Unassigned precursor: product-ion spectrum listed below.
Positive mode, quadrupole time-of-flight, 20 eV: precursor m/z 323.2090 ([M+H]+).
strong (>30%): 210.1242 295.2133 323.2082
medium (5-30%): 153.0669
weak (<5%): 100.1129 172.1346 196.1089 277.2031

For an [M+H]+ ion, the uncharged species has mass 323.2090 - 1.0073 = 322.2017 Da.
Note: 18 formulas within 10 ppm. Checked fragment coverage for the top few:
C14H31N2O4P -1.3 ppm, 100%
C9H26N10OS +1.7 ppm, 98%
C15H31ClN2O3 -1.9 ppm, 100%
C16H26N4O3 +3.8 ppm, 100%
Equal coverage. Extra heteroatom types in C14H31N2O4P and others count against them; C16H26N4O3 stands (+3.8 ppm, RDBE 6).
Interpretation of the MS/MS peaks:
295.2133 C15H27N4O2+, loss of carbon monoxide (CO)
210.1242 C10H16N3O2+, loss of C6H11NO
196.1089 C9H14N3O2+, loss of C7H13NO
153.0669 C7H9N2O2+, loss of C9H18N2O
Annotation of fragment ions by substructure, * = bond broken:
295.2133 *NCCCN(C(=O)c1ccn(CCOC)n1)C(*)CC(C)C
210.1242 *CCCN(*)C(=O)c1ccn(CCOC)n1
196.1089 *CCN(*)C(=O)c1ccn(CCOC)n1
153.0669 *C(=O)c1ccn(CCOC)n1
Correct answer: COCCn1ccc(C(=O)N2CCCNC(=O)C2CC(C)C)n1 with formula C16H26N4O3
